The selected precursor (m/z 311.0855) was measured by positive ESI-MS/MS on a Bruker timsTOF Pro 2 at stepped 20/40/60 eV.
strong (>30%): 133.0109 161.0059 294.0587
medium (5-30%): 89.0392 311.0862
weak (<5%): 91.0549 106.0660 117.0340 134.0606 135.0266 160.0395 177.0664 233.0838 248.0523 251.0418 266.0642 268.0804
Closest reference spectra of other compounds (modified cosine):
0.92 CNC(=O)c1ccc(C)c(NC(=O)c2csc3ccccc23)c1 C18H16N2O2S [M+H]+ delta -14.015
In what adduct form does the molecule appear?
[M+H]+
What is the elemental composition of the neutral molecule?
C17H14N2O2S
Which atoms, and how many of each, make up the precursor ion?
C17H15N2O2S+
Can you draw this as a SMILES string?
Cc1ccc(C(N)=O)cc1NC(=O)c1csc2ccccc12
Name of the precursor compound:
N-(5-carbamoyl-2-methylphenyl)-1-benzothiophene-3-carboxamide
